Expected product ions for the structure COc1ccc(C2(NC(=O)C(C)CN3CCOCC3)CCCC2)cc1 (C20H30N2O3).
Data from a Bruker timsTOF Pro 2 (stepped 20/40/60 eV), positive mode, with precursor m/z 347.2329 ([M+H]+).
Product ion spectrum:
high (30-100%): 100.076 [C5H10NO+] 121.065 [C8H9O+] 173.129 [C8H17N2O2+] 175.112 [C12H15O+] | low (0-5%): 91.054 [C7H7+]
CCS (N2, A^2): 183.2
